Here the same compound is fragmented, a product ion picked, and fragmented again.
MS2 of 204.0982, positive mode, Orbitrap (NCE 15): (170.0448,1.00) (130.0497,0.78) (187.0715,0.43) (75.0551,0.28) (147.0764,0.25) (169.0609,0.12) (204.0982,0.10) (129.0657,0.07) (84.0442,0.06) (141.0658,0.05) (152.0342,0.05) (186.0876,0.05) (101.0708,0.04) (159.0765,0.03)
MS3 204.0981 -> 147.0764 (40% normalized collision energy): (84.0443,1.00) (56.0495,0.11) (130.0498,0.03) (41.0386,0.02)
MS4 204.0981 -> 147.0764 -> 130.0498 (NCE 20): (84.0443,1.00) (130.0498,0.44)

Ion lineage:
C7H14N3O4+ -(C2H3NO)-> C5H11N2O3+ -(H3N)-> C5H8NO3+
What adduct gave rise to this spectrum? [M+H]+
Molecular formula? C7H13N3O4
SMILES: NCC(=O)NC(CCC(N)=O)C(=O)O
Substance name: Glycyl-l-glutamine
